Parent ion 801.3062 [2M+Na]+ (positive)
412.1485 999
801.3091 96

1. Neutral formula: C19H23N3O6
2. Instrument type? Bruker timsTOF Pro 2
3. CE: 20 eV
4. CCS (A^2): 271.4
